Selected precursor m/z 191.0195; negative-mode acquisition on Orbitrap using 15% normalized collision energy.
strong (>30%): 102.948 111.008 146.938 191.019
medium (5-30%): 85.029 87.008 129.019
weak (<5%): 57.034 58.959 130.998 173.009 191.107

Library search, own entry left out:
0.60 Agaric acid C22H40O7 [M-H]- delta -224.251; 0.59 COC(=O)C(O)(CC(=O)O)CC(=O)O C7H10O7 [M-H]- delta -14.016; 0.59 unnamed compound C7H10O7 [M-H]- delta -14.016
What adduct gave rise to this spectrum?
[M-H]-
MONOISOTOPIC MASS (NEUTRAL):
192.0270
Identify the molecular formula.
C6H8O7
Interpreted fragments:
173.009 C6H5O6-, 129.019 C5H5O4-, 111.008 C5H3O3-, 87.008 C3H3O3-, 85.029 C4H5O2-
Which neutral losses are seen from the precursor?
H2O (water) to 173.009
Classification:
Organic acids and derivatives > Carboxylic acids and derivatives > Tricarboxylic acids and derivatives
Which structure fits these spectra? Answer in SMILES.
O=C(O)CC(O)(CC(=O)O)C(=O)O
Give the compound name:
citric acid
Source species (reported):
Caenorhabditis elegans, Aronia melanocarpa, Vaccinium macrocarpon and 17 more
